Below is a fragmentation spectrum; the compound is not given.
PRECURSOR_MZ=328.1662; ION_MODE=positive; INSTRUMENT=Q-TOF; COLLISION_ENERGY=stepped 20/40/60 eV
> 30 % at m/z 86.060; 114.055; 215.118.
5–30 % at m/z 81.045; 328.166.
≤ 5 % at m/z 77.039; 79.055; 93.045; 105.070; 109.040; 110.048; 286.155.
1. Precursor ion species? [M+H]+
2. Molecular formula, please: C18H21N3O3
3. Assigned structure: CC(=O)N(C)CC(=O)Nc1cccnc1Oc1cccc(C)c1C
4. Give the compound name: N-[2-(2,3-dimethylphenoxy)pyridin-3-yl]-2-(N-methylacetamido)acetamide
